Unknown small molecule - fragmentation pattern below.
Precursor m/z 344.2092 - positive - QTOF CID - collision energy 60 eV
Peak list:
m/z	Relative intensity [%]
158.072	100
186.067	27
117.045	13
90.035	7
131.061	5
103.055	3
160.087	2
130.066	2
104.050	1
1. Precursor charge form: [M+H]+
2. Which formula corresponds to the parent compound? C18H25N5O2
3. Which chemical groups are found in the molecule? amide, tertiary amine, benzene ring, morpholine
4. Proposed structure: Cc1nc(-c2cccc(C(=O)NCC(C)N3CCOCC3C)c2)n[nH]1
